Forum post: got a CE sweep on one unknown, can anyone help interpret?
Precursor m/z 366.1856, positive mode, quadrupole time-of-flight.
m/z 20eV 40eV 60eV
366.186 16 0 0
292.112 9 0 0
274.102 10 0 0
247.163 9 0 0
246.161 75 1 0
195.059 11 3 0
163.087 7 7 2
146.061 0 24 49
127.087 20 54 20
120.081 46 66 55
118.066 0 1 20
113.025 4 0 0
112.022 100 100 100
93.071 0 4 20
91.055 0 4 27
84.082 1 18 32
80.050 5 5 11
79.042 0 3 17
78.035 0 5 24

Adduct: [M+H]+
Fragments: 274.102 C14H16N3OS+; 246.161 C14H20N3O+; 195.059 C9H11N2OS+; 146.061 C9H8NO+; 127.087 C6H11N2O+; 120.081 C8H10N+; 118.066 C8H8N+; 112.022 C5H6NS+
Formula: C18H27N3O3S
Smiles: CC(C)(C)S(=O)(=O)N1CCC(NC(=O)N2Cc3ccccc3C2)CC1
